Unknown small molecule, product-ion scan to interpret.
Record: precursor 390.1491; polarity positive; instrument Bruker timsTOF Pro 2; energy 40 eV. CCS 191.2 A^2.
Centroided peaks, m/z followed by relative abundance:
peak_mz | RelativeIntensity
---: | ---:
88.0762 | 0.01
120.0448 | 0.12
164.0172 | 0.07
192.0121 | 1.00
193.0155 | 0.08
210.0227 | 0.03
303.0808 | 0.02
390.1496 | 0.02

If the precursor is [M+H]+, then M = 390.1491 - 1.0073 = 389.1418 Da.
Formula: C19H23N3O4S, +2.3 ppm, RDBE 10 (one of 110 candidates at 10 ppm).
Assigned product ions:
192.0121 C9H6NO2S+, loss of C10H18N2O2
164.0172 C8H6NOS+, loss of C11H18N2O3
120.0448 C7H6NO+, loss of C12H18N2O3S
We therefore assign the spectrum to C1(C(=O)N2CCOCC2)CN(C(=O)c2csc(-c3ccc(C)o3)n2)CC1C, a compound of formula C19H23N3O4S.
Spatial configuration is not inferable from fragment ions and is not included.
